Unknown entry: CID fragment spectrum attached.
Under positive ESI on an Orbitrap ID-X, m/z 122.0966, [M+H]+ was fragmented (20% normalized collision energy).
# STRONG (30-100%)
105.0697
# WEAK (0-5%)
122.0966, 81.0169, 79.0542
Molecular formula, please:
C8H11N
Please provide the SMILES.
NCCc1ccccc1
What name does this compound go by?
Phenethylamine
